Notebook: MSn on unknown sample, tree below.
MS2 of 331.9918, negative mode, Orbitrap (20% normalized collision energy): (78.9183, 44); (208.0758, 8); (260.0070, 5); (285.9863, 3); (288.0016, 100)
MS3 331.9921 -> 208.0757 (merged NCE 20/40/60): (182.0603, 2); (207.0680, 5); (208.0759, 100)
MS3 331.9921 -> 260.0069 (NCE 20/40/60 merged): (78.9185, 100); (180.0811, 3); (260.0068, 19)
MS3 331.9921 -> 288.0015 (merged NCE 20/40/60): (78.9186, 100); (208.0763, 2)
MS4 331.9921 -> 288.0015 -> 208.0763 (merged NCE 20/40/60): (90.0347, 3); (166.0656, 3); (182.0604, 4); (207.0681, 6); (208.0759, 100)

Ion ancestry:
C15H11BrNO3- -(CHBrO2)-> C14H10NO-
C15H11BrNO3- -(C2O3)-> C13H11BrN-
C15H11BrNO3- -(CO2)-> C14H11BrNO- -(BrH)-> C14H10NO-
What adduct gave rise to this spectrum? [M-H]-. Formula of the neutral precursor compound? C15H12BrNO3. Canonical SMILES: Nc1c(CC(=O)O)cccc1C(=O)c1ccc(Br)cc1. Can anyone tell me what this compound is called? Bromfenac.
